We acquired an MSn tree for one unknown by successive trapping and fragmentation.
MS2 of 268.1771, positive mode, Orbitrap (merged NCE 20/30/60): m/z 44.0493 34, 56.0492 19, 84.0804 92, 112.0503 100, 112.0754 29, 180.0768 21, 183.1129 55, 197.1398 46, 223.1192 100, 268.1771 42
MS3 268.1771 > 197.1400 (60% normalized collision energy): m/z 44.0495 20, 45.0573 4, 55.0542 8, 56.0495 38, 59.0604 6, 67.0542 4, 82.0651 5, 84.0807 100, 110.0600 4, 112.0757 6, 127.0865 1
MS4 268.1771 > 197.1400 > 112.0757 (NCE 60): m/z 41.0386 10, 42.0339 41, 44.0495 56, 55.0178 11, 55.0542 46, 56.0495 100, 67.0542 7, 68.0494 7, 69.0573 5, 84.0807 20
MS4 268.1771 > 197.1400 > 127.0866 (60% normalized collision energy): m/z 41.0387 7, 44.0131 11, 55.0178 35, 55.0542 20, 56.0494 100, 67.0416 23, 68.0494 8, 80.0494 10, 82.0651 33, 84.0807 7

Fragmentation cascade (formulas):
C12H22N5O2+ -(C3H5NO)-> C9H17N4O+ -(C3H7N3)-> C6H10NO+
C12H22N5O2+ -(C3H5NO)-> C9H17N4O+ -(C3H6N2)-> C6H11N2O+
{"adduct": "[M+H]+", "formula": "C12H21N5O2", "smiles": "CCNC(=O)N1CCCC(c2nc(N(C)C)no2)C1"}
